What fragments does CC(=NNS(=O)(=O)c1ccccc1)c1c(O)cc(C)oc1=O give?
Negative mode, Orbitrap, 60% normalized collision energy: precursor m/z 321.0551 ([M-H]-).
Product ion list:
Product m/z	norm. int.	assignment
63.9618	39	O2S-
65.0389	4	C5H5-
81.0338	19	C5H5O-
83.0131	10	C4H3O2-
93.0338	12	C6H5O-
96.0322	8
107.0495	17
141.0007	100	C6H5O2S-
